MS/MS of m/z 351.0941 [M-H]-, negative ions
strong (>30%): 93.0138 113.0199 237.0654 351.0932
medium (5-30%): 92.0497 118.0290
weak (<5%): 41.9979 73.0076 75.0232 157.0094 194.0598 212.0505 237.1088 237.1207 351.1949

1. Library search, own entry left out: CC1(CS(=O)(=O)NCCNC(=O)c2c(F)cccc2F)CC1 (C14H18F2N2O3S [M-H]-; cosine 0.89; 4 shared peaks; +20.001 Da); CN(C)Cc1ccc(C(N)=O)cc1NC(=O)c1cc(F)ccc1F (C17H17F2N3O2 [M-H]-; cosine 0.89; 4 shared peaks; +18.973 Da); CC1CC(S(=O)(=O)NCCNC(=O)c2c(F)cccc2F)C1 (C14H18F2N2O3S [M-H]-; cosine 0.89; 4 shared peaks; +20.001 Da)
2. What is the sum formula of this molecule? C20H14F2N2O2
3. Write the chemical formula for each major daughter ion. 237.0654 C14H9N2O2-; 118.0290 C7H4NO-; 113.0199 C6H3F2-; 93.0138 C6H2F-; 92.0497 C6H6N-
4. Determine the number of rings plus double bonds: 14
5. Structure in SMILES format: O=C(Nc1ccccc1)c1ccc(NC(=O)c2cc(F)ccc2F)cc1
6. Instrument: Orbitrap ID-X
7. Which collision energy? NCE 20/30/60 merged
